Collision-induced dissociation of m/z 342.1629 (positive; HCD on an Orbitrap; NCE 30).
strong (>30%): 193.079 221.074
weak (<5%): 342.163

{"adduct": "[M+H]+", "formula": "C19H23N3OS", "fragments": "221.074 C11H13N2OS+, 193.079 C10H13N2S+", "smiles": "Cc1ccc(C)c(NC(=O)CSc2nc(C)c3c(n2)CCCC3)c1"}
